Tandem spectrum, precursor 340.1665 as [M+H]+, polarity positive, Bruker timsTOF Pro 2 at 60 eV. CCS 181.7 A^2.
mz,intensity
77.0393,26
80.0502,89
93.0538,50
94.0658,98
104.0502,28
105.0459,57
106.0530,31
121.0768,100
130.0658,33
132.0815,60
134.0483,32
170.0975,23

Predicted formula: C19H21N3O3
2D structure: c1(C2CC2C(=O)N2CCC(CC(=O)O)c3ccccc32)cnn(C)c1
